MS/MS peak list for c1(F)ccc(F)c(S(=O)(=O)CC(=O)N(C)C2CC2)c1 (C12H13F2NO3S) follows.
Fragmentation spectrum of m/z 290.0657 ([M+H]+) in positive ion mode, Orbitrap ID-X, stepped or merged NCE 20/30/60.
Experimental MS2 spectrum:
data <- data.frame(peak_mz = c(44.0493, 56.0492, 57.0570, 72.0804, 98.0597, 113.0832, 131.0299, 141.0256, 176.9816, 290.0658),
  abundance = c(4, 2, 10, 100, 3, 2, 4, 12, 9, 4),
  assignment = c("C2H6N+", "C3H6N+", "C3H7N+", "C4H10N+", "C5H8NO+", "C6H11NO+", NA, NA, "C6H3F2O2S+", "C12H14F2NO3S+"))
